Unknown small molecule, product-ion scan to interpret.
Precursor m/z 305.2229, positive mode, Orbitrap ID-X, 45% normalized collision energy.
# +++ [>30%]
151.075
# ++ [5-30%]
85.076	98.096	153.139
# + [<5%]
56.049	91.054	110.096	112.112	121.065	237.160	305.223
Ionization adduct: [M+H]+
Neutral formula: C18H28N2O2
Candidate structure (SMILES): COc1cc(CN2CCN(C3CCCC3)CC2)cc(OC)c1
